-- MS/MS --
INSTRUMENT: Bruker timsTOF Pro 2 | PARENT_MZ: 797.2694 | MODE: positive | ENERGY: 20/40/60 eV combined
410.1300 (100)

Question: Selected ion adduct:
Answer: [2M+Na]+
Question: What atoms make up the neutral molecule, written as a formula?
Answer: C20H19F2N3O3
